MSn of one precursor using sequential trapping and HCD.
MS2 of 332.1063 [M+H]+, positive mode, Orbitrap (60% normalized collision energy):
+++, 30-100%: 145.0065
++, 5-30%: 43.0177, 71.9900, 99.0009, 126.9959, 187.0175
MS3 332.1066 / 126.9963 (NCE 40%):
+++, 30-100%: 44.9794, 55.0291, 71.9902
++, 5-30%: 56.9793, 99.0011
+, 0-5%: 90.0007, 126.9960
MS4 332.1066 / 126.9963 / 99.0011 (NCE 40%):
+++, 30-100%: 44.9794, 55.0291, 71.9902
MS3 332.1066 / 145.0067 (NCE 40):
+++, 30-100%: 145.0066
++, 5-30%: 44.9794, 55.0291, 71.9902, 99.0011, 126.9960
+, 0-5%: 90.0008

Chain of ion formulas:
C16H18N3O3S+, minus C12H15NO2 gives C4H3N2OS+, minus CO gives C3H3N2S+
{"formula": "C16H17N3O3S", "smiles": "c1(NC(C)=O)nc(C(=O)N2CCCc3cccc(OC)c32)cs1"}
